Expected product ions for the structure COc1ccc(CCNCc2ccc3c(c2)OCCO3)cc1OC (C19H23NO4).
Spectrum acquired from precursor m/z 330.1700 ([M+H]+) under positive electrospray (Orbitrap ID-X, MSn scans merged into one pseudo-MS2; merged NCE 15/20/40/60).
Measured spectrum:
[51.0229,40] [53.0385,2] [77.0384,21] [C6H5+] [91.0541,6] [C7H7+] [93.0699,4] [C7H9+] [95.0490,16] [C6H7O+] [103.0541,3] [C8H7+] [105.0334,10] [C7H5O+] [121.0648,8] [C8H9O+] [123.0439,23] [C7H7O2+] [131.0491,3] [C9H7O+] [149.0595,100] [C9H9O2+] [330.1696,4] [C19H24NO4+]
